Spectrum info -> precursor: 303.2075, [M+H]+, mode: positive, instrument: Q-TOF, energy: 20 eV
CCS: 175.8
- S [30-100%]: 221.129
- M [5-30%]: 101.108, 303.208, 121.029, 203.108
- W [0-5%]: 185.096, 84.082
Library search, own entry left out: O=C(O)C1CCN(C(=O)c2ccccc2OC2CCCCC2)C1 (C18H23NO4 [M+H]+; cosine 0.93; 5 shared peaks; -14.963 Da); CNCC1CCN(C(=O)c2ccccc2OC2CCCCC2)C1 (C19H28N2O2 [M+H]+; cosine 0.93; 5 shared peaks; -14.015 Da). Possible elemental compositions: C18H26N2O2 (+2.6 ppm), C8H24F2N8O2 (+4.0 ppm), C13H24F2N6 (-9.4 ppm); 11 CHNOPSFCl formulas within 10 ppm. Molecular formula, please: C18H26N2O2. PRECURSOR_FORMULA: C18H27N2O2+. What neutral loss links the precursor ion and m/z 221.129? C6H10. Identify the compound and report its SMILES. NCC1CCN(C(=O)c2ccccc2OC2CCCCC2)C1.
